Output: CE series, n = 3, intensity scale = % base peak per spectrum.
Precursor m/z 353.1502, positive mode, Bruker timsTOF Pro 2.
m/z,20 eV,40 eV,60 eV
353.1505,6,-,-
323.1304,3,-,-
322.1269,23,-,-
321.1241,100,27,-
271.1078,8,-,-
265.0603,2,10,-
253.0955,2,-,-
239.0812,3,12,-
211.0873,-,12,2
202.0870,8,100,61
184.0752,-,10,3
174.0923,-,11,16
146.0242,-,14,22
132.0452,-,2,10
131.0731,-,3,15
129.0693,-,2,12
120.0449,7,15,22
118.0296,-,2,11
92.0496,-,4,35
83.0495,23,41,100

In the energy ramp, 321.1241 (C19H17N2O3+) starts as the base peak and 83.0495 (C5H7O+) ends as it.
- PRECURSOR_TYPE: [M+H]+
- What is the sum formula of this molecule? C20H20N2O4
- Structure, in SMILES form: COC(=O)c1cccc(NC(=O)c2cccc(NC(=O)C3CC3C)c2)c1
- What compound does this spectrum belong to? methyl 3-[3-(2-methylcyclopropaneamido)benzamido]benzoate
